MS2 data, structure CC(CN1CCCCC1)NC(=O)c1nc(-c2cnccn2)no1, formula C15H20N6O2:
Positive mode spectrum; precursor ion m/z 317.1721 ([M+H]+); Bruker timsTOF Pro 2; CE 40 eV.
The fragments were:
[79.0287, 3], [84.0812, 4], [98.0975, 3], [113.0714, 14], [121.0517, 3], [126.1283, 84],
[147.0300, 4], [169.1342, 100]
